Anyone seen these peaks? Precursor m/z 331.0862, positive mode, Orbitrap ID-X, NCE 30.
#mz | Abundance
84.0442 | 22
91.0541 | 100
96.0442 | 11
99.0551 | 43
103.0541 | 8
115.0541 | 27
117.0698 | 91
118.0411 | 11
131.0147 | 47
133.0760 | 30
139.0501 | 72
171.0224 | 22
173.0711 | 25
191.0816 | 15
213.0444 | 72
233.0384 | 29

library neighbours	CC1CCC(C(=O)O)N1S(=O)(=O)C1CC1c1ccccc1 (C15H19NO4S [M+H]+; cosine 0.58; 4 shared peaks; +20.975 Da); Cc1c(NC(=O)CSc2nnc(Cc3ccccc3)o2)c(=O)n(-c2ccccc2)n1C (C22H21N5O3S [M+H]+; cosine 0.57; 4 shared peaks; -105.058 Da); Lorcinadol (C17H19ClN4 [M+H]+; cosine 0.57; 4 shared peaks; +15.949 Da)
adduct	[M+H]+
formula	C15H14N4O3S
groups	amide, thioether, benzene ring
smiles	Cc1cc(NC(=O)CSc2nnc(Cc3ccccc3)o2)no1
